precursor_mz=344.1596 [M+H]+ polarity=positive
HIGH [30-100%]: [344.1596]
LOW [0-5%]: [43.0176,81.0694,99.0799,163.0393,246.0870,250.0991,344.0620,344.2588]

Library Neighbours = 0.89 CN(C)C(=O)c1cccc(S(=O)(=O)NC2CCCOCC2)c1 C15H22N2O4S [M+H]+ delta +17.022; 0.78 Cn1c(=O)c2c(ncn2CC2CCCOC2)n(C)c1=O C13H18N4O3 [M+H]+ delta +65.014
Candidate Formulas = C19H22FN3S (+1.4 ppm), C18H24ClF2NO (+2.5 ppm), C18H21N3O4 (-2.6 ppm), C11H27ClN5O3P (-4.9 ppm); 24 CHNOPSFCl formulas within 5 ppm
Formula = C18H21N3O4
Fragments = 246.0870 C12H12N3O3+, 99.0799 C6H11O+
Smiles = O=C(OC)c1ccc(C(=O)Nc2cnn(CC3CCCCO3)c2)cc1
Instrument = Orbitrap ID-X
Collision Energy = NCE 20%
